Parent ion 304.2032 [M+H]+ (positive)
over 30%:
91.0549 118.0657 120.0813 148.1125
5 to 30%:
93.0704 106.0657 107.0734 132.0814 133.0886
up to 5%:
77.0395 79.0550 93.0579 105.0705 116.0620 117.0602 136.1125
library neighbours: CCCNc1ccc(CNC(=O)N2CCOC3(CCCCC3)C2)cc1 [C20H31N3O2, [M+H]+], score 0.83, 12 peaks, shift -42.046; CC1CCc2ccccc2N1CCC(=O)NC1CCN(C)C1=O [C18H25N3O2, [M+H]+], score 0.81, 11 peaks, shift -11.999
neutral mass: 303.1947
formula: C17H25N3O2
smiles: O=C(NCc1ccccc1N(C)CC)NC1CC2CCC1O2
instrument: Bruker timsTOF Pro 2
collision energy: 60 eV
ccs: 172.9
